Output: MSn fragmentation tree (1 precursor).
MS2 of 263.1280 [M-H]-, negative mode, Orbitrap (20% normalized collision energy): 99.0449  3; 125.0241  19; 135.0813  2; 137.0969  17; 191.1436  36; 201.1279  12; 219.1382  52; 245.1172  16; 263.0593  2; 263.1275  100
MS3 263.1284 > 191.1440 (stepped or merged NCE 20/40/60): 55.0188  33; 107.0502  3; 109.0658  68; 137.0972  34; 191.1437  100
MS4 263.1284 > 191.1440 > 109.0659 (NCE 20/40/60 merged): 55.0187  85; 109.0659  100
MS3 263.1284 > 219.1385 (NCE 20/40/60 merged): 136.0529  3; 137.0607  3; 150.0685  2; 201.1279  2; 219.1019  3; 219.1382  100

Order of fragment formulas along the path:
C15H19O4- -(C2O3)-> C13H19O-
C15H19O4- -(CO2)-> C14H19O2-
{"formula": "C15H20O4", "name": "(9E)-11a-hydroxy-3,6,10-trimethyl-6,7,8,11-tetrahydro-4H-cyclodeca[b]furan-2,5-dione", "smiles": "CC1=CCCC(C)C(=O)CC2=C(C)C(=O)OC2(O)C1"}
